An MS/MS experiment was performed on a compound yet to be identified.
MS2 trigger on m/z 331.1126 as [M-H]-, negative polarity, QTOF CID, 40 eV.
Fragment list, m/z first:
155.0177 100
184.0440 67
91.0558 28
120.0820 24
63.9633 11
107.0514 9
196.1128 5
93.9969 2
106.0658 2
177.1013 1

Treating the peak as [M-H]- leaves a neutral of 331.1126 + 1.0073 = 332.1199 Da.
How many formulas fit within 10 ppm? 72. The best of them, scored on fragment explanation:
C17H20N2O3S +1.2 ppm, 100%
C11H21N6O2PS +4.4 ppm, 100%
C12H20F4N2O2S +5.2 ppm, 100%
Fragment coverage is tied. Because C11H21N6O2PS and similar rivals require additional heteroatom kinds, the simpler C17H20N2O3S is chosen (+1.2 ppm; RDBE 9).
Annotated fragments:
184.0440 C8H10NO2S-, loss of C9H9NO
155.0177 C7H7O2S-, loss of C10H12N2O
120.0820 C8H10N-, loss of C9H9NO3S
91.0558 C7H7-, loss of C10H12N2O3S
63.9633 O2S-, loss of C17H19N2O
Cleavage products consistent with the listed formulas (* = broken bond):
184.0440 *N(C)S(=O)(=O)c1cccc(C)c1
155.0177 *S(=O)(=O)c1cccc(C)c1
Annotation: Cc1ccc(NC(=O)CN(C)S(=O)(=O)c2cccc(C)c2)cc1, C17H20N2O3S
